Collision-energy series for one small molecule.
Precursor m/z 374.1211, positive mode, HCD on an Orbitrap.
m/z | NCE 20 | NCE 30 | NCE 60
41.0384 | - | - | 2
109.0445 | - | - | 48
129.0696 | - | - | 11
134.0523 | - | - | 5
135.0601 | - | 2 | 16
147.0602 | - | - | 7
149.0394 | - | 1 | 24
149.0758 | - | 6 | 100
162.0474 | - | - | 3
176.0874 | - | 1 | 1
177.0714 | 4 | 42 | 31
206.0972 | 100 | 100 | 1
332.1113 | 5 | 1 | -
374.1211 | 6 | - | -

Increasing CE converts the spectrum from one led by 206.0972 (C12H13FNO+) to one led by 149.0758 (C10H10F+).
ADDUCT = [M+H]+
FRAGMENTS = 206.0972 C12H13FNO+; 177.0714 C11H10FO+; 149.0758 C10H10F+; 149.0394 C9H6FO+; 135.0601 C9H8F+; 129.0696 C10H9+; 109.0445 C7H6F+
FORMULA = C20H20FNO3S
CLASS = Organoheterocyclic compounds > Thienopyridines
SMILES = CC(=O)Oc1cc2c(s1)CCN(C(C(=O)C1CC1)c1ccccc1F)C2
NAME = Prasugrel
